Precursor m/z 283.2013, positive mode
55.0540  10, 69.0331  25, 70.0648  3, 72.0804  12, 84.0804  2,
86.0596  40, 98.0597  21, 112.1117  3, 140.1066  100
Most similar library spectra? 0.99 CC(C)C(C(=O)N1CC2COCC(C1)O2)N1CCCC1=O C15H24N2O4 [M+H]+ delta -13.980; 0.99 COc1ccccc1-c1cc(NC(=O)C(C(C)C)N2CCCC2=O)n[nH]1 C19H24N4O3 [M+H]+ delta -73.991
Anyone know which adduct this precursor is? [M+H]+
What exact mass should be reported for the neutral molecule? 282.1943
Molecular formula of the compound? C15H26N2O3
Groups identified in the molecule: amide; lactam; alcohol
Which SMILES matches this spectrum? CC(C)C(C(=O)NC1CCC(O)CC1)N1CCCC1=O
Which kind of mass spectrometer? Orbitrap ID-X
Collision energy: 60% (normalized)
